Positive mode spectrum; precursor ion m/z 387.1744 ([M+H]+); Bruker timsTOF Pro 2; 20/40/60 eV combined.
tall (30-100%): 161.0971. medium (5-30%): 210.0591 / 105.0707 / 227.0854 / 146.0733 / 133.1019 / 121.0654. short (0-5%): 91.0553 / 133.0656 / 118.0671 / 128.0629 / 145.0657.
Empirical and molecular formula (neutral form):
C21H26N2O3S
2D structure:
Cc1ccc2c(c1)OCCCC2NCc1cccc(N2CCCS2(=O)=O)c1
